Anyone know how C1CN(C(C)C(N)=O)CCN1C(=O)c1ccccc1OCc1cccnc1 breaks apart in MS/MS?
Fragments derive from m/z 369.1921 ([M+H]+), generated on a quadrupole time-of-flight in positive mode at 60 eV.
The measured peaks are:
| m/z | rel. int. |
|---|---|
| 65.0388 | 84 |
| 83.0603 | 20 |
| 84.0683 | 42 |
| 92.0495 | 999 |
| 111.0910 | 34 |
| 113.1075 | 83 |
| 121.0289 | 35 |
Collision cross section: 180.8
